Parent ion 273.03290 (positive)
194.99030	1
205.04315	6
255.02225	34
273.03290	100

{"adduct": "[M+H]+", "candidate_formulas": "C13H8N2O3S (+0.2 ppm), C12H10ClFO4 (+1.7 ppm), C9H11ClF2O5 (-2.5 ppm); 23 CHNOPSFCl formulas within 5 ppm", "formula": "C13H8N2O3S", "smiles": "O=C(O)c1cnc2scc(-c3ccccc3)n2c1=O", "instrument": "Orbitrap ID-X", "collision_energy": "20% (normalized)"}
